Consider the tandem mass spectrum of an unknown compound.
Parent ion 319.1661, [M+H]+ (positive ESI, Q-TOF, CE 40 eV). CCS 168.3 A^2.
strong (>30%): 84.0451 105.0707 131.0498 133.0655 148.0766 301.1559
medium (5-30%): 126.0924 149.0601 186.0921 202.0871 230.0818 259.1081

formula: C17H22N2O4
smiles: CC(C)N1CC(C(=O)NCCc2cccc(C(=O)O)c2)CC1=O
